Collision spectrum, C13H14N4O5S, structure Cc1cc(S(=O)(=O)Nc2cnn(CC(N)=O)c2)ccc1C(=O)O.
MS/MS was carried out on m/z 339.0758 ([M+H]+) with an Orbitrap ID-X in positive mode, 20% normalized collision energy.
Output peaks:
m/z:339.0754; ab:100.0 / m/z:140.0160; ab:41.3 / m/z:139.0609; ab:34.4 / m/z:257.1031; ab:23.3 / m/z:294.0543; ab:23.0 / m/z:111.0660; ab:19.2 / m/z:230.0920; ab:3.8 / m/z:94.0394; ab:3.3 / m/z:229.1078; ab:3.0 / m/z:240.0756; ab:2.9.
